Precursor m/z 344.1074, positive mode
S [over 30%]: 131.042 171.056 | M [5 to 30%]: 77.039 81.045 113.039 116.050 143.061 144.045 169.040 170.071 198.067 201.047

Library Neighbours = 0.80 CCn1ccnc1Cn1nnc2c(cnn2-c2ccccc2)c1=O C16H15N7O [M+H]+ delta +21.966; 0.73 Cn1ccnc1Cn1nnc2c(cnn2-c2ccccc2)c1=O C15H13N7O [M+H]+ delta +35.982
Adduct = [M+H]+
Candidate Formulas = C22H14FNO2 (-2.1 ppm), C15H11F2N7O (+2.4 ppm), C8H18ClF4N5O3 (-9.6 ppm); 77 CHNOPSFCl formulas within 10 ppm
Formula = C15H11F2N7O
Rdbe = 13
Smiles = O=c1c2cnn(-c3ccccc3)c2nnn1Cc1nccn1C(F)F
Instrument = Bruker timsTOF Pro 2
Collision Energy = 40 eV
Ccs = 176.5
